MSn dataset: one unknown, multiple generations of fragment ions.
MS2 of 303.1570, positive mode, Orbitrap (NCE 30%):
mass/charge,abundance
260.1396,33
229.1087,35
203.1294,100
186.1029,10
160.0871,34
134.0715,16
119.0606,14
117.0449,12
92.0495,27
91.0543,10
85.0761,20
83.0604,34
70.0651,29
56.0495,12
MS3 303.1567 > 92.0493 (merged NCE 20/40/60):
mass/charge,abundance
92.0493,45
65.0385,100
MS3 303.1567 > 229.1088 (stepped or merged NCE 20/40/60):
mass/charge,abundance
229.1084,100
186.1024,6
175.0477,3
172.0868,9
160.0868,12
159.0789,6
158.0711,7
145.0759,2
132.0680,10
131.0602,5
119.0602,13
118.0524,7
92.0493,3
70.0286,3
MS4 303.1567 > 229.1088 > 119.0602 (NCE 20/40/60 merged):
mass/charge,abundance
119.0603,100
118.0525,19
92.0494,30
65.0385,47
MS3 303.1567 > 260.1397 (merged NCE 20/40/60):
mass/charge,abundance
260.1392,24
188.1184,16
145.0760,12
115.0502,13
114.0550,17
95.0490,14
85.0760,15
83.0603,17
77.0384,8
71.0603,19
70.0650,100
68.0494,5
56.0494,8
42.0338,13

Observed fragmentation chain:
C14H19N6O2+ -(C8H13N5O2)-> C6H6N+
1. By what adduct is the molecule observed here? [M+H]+
2. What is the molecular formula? C14H18N6O2
3. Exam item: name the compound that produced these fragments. ethyl 4-(1-phenyl-1H-tetraazol-5-yl)-1-piperazinecarboxylate
4. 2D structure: CCOC(=O)N1CCN(c2nnnn2-c2ccccc2)CC1
